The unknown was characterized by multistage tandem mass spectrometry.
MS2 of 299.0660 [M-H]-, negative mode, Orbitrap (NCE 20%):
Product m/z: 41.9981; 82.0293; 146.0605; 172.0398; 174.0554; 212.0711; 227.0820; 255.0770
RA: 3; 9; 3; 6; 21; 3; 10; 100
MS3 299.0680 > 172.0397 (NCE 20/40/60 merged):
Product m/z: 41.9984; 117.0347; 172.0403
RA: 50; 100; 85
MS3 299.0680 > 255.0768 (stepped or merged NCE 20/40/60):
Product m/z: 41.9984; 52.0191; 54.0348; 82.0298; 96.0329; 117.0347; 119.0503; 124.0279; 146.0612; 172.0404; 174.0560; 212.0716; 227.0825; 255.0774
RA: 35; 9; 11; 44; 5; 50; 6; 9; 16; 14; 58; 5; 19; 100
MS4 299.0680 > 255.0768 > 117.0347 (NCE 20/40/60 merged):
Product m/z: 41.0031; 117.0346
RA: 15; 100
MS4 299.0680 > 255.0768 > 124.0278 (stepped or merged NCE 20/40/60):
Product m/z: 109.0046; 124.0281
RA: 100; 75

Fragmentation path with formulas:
C15H11N2O5- -(C5H5NO3)-> C10H6NO2-
C15H11N2O5- -(CO2)-> C14H11N2O3- -(C6H6N2O2)-> C8H5O-
C15H11N2O5- -(CO2)-> C14H11N2O3- -(C9H7O)-> C5H4N2O2-
1. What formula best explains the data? C15H12N2O5
2. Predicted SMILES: Cc1ocnc1C(=O)NCc1c(C(=O)O)oc2ccccc12
